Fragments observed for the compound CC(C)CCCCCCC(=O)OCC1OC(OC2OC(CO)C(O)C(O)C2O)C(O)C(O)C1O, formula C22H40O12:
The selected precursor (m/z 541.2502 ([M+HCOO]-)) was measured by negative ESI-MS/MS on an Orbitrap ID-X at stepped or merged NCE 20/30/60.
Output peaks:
- tall: 323.0962, 171.1390 [C10H19O2-]
- medium: 495.2419, 143.0350 [C6H7O4-], 101.0243 [C4H5O3-], 89.0243 [C3H5O3-], 87.0086 [C3H3O3-], 73.0292 [C3H5O2-], 71.0136 [C3H3O2-], 59.0136 [C2H3O2-]
- short: 341.1064, 185.1544 [C11H21O2-], 179.0560 [C6H11O6-], 161.0456 [C6H9O5-], 125.0244 [C6H5O3-], 119.0350 [C4H7O4-], 113.0244 [C5H5O3-], 85.0293 [C4H5O2-], 44.9979 [CHO2-]
